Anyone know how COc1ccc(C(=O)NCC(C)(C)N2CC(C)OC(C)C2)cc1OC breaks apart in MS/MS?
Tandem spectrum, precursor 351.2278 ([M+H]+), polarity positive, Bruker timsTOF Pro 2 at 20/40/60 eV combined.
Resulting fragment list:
77.039	0.07
94.042	0.04
116.107	0.05
122.036	0.06
137.060	0.12
165.055	1.00
236.129	0.38
351.229	0.35
CCS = 192.5
